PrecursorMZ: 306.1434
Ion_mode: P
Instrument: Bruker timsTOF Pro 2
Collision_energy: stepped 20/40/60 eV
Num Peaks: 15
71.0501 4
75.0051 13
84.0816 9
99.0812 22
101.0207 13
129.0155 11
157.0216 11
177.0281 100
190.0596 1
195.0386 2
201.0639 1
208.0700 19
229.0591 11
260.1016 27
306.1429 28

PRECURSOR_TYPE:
[M+H]+
Top-ranked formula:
C13H18F3N3O2
Compound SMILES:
CCOC1CC(N(C)C(=O)c2[nH]nc(C(F)(F)F)c2C)C1
Any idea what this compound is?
N-(3-ethoxycyclobutyl)-N,4-dimethyl-3-(trifluoromethyl)-1H-pyrazole-5-carboxamide
